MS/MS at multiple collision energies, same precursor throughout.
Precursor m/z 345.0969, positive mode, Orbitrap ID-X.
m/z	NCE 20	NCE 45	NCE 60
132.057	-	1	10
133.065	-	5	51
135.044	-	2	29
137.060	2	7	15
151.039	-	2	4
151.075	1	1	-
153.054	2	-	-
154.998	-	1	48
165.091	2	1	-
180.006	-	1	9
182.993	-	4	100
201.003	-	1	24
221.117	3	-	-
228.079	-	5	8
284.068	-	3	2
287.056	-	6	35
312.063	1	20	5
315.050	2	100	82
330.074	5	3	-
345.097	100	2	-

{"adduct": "[M+H]+", "fragments": "315.050 C16H11O7+; 312.063 C17H12O6+; 287.056 C15H11O6+", "formula": "C18H16O7", "np_class": "Shikimates and Phenylpropanoids; Flavonoids", "smiles": "COc1ccc(-c2cc(=O)c3c(O)c(OC)c(O)c(OC)c3o2)cc1", "name": "Nevadensin"}
